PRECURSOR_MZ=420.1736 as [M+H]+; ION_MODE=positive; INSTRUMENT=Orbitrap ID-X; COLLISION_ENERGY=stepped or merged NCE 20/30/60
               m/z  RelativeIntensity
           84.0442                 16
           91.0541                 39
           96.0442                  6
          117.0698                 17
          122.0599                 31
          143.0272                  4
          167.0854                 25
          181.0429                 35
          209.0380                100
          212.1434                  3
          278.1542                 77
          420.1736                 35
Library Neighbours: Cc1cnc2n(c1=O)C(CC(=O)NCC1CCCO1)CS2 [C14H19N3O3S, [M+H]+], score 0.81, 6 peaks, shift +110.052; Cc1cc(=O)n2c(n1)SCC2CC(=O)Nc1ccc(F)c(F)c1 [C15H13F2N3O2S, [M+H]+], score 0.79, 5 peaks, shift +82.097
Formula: C24H25N3O2S
Diagnostic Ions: 91.0541 = benzyl/tropylium
Groups: amide; thioether; benzene ring; pyrimidine
Smiles: Cc1cnc2n(c1=O)C(CC(=O)NCCC(c1ccccc1)c1ccccc1)CS2
